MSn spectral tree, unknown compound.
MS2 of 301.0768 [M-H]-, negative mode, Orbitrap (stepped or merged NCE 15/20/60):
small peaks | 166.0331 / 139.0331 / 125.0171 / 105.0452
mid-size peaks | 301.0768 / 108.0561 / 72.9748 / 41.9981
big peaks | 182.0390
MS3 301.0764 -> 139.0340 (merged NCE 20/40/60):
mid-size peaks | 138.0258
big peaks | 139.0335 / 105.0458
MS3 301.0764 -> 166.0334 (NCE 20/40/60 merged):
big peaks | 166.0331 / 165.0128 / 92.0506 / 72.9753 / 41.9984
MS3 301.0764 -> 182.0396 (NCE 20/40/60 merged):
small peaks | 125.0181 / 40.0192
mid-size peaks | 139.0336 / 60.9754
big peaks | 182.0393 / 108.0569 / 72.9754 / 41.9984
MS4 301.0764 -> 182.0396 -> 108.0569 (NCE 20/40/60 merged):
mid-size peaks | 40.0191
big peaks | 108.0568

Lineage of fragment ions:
C14H13N4O2S- -(C8H6N2O2)-> C6H7N2S-
C14H13N4O2S- -(C7H5NO)-> C7H8N3OS-
Formula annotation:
C14H14N4O2S
SMILES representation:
c1cccc(NC(=O)NC(=O)CSc2ccc(C)nn2)c1
